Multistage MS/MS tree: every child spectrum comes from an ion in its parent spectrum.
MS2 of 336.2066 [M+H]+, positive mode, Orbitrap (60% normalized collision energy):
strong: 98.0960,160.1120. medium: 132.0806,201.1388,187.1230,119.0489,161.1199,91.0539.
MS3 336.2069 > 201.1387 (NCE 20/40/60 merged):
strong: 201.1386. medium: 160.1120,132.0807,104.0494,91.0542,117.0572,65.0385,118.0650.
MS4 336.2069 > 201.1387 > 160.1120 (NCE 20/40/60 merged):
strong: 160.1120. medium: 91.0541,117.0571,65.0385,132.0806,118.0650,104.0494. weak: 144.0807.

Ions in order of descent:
C21H26N3O+ -(C8H9NO)-> C13H17N2+ -(C2H3N)-> C11H14N+
1. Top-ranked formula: C21H25N3O
2. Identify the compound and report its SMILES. CC(=NNC(=O)c1ccccc1C)c1ccc(N2CCCCC2)cc1
3. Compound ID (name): 2-methyl-N'-{1-[4-(1-piperidinyl)phenyl]ethylidene}benzohydrazide
